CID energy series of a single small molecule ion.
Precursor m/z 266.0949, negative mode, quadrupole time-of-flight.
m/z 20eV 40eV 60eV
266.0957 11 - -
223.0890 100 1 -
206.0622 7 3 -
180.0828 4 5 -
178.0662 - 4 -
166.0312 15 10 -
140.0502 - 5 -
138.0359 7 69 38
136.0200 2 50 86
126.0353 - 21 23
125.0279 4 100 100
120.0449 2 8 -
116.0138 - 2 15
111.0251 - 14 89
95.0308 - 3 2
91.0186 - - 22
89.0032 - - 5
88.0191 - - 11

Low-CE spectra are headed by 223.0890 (C11H12FN2O2-); high-CE spectra are headed by 125.0279 (C6H4FNO-).
adduct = [M-H]-
formula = C12H14FN3O3
smiles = CC1CN(CC(=O)NC(N)=O)c2cccc(F)c2O1
